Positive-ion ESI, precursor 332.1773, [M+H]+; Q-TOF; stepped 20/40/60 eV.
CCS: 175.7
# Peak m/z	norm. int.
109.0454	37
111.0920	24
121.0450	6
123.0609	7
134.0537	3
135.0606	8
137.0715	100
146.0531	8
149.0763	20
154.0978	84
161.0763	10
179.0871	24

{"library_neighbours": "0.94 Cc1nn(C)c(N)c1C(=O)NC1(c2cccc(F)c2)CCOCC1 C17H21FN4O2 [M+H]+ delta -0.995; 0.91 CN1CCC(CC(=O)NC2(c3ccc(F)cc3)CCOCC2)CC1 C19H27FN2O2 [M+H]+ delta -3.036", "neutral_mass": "331.1696", "formula": "C18H22FN3O2", "precursor_ion": "C18H23FN3O2+", "groups": "amide, benzene ring, pyrazole, aryl fluoride", "smiles": "Cc1nn(C)c(C)c1C(=O)NC1(c2cccc(F)c2)CCOCC1"}
